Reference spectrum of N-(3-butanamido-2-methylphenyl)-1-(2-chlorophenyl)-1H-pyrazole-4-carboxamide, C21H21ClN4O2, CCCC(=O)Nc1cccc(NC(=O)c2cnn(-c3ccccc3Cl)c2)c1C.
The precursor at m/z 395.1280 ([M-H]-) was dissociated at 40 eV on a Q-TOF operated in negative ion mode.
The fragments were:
177.024 = 999
191.119 = 864
217.099 = 807
126.012 = 774
147.056 = 624
141.046 = 343
150.012 = 182
121.077 = 153
173.108 = 128
368.117 = 110
215.118 = 71
145.077 = 48
261.089 = 29
90.035 = 23
262.100 = 23
